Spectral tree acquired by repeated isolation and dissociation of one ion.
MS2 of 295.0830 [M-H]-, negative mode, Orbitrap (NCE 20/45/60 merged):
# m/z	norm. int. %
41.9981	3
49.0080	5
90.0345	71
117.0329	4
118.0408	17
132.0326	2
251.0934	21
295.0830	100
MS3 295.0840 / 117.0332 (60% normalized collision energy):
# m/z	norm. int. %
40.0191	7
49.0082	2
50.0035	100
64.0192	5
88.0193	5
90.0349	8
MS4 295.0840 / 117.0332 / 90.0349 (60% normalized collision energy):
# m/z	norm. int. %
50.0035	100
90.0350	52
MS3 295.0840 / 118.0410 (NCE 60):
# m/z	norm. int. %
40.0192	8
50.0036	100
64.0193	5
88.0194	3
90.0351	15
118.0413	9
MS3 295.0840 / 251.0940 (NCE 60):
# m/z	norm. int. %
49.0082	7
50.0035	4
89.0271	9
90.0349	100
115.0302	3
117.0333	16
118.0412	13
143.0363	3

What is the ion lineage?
C15H11N4O3-, minus C9H8NO3 gives C6H3N3-
C15H11N4O3-, minus C9H7NO3 gives C6H4N3-
C15H11N4O3-, minus CO2 gives C14H11N4O-
{"formula": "C15H12N4O3", "smiles": "O=C(O)c1cccc(CNC(=O)c2ccc3n[nH]nc3c2)c1"}
